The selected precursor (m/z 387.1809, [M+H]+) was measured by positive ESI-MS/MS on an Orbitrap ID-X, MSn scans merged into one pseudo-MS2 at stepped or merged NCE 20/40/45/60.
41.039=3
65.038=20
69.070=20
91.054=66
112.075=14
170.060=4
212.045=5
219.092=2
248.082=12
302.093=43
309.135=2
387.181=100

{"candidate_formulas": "C15H32ClN2O5P (-0.3 ppm), C16H32Cl2N2O4 (-0.7 ppm), C23H22N4O2 (-1.7 ppm), C14H24FN8O2P (-2.0 ppm), C17H27ClF4N2O (-3.1 ppm); 48 CHNOPSFCl formulas within 5 ppm", "formula": "C23H22N4O2", "neutral_losses": "C5H11N (piperidine) to 302.093", "smiles": "N1(C(=O)c2ccc3c(c2)n(Cc2ccccc2)c(=O)c2ccnn23)CCCCC1", "name": "5-BENZYL-7-(PIPERIDINE-1-CARBONYL)-4H,5H-PYRAZOLO[1,5-A]QUINOXALIN-4-ONE"}
